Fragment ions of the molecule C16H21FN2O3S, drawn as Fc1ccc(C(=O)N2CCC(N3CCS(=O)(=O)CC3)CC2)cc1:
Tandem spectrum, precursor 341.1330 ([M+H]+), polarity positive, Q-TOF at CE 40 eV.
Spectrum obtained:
{123.0244, 100%} C7H4FO+
{95.0293, 11%} C6H4F+
{206.0982, 6%} C12H13FNO+
{152.0508, 3%} C8H7FNO+
